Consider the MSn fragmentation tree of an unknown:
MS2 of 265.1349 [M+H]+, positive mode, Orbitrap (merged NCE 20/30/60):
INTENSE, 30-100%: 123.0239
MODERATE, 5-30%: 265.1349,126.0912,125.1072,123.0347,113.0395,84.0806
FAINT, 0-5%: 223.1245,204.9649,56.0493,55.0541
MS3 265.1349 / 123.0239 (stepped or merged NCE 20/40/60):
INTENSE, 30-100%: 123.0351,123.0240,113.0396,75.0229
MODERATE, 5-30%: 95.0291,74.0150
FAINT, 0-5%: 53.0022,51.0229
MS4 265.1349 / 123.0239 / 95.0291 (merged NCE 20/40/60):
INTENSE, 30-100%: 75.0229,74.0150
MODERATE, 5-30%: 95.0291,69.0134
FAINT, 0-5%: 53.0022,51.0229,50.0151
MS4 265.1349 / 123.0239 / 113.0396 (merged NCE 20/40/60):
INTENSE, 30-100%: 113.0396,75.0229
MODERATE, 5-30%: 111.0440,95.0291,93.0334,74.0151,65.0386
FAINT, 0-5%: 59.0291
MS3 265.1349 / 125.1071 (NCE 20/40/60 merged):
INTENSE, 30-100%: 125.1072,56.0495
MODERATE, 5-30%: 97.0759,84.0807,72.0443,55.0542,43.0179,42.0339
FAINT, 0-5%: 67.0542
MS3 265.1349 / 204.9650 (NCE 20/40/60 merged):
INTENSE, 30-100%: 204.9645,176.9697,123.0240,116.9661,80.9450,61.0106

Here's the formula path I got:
C14H18FN2O2+, minus C7H14N2O gives C7H4FO+, minus CO gives C6H4F+
C14H18FN2O2+, minus C7H5FO2 gives C7H13N2+
What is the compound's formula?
C14H17FN2O2
Structure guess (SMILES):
CC(=O)N1CCC(NC(=O)c2ccc(F)cc2)CC1
